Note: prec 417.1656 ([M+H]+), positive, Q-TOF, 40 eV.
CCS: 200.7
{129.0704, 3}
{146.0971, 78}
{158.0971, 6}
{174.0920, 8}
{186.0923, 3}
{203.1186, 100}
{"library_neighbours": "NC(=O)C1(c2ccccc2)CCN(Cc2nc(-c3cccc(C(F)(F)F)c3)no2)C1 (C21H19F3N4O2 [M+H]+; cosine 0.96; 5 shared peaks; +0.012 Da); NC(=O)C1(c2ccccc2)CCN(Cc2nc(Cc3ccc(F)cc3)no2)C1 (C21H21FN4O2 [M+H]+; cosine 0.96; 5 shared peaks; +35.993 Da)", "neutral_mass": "416.1572", "formula": "C20H19F3N6O", "fragments": "203.1186 C12H15N2O+; 186.0923 C12H12NO+; 174.0920 C11H12NO+", "groups": "amide; tertiary amine; benzene ring; pyrrolidine; trifluoromethyl", "smiles": "NC(=O)C1(c2ccccc2)CCN(Cc2nnnn2-c2ccc(C(F)(F)F)cc2)C1"}
